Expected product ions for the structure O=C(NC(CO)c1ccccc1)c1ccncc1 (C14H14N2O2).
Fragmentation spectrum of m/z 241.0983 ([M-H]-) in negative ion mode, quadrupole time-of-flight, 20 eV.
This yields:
peak 78.035 I=0.07 C5H4N-, peak 104.051 I=0.10 C7H6N-, peak 132.045 I=0.04 C8H6NO-, peak 183.093 I=0.03 C12H11N2-, peak 211.088 I=1.00 C13H11N2O-
Ion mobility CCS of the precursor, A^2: 156.6
